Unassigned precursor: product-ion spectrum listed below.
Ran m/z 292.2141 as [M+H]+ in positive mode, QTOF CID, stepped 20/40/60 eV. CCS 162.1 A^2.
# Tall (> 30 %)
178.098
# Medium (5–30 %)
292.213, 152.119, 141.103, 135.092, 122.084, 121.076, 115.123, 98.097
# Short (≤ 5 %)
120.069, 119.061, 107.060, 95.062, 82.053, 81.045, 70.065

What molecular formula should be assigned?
C15H25N5O
Tentative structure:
CN1CCCC1CNC(=O)NCC1CCn2ccnc2C1
What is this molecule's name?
1-({5H,6H,7H,8H-imidazo[1,2-a]pyridin-7-yl}methyl)-3-[(1-methylpyrrolidin-2-yl)methyl]urea
